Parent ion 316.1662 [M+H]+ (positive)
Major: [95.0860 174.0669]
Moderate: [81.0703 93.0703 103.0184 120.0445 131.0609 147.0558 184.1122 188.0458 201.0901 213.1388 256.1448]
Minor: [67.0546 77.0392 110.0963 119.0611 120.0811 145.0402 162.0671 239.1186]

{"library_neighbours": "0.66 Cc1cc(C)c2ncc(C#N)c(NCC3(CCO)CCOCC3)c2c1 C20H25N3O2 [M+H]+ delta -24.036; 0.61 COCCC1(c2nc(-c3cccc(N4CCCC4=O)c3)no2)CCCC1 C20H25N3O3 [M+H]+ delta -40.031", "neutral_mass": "315.1583", "formula": "C17H21N3O3", "smiles": "c1(C(N)=O)ccc(-c2noc(C3(CCOC)CCCC3)n2)cc1", "instrument": "Bruker timsTOF Pro 2", "collision_energy": "40 eV", "ccs": "176.6"}
